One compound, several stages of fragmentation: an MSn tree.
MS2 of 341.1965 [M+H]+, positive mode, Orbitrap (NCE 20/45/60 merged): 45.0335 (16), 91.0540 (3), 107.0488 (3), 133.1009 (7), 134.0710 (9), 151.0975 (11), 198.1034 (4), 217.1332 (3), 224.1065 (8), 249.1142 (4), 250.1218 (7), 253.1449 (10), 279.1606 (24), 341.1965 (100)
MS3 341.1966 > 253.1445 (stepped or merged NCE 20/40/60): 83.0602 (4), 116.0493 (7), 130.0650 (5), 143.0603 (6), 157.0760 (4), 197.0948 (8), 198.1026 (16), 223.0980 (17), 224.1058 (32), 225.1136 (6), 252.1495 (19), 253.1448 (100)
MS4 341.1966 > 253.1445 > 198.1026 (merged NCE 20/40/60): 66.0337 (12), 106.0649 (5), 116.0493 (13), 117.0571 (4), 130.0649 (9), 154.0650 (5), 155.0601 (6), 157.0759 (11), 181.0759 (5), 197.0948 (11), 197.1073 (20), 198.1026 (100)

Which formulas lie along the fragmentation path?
C19H25N4O2+ -(C4H8O2)-> C15H17N4+ -(C3H5N)-> C12H12N3+
Neutral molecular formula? C19H24N4O2. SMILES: CCc1nn2c(NCCOCCO)cc(C)nc2c1-c1ccccc1.
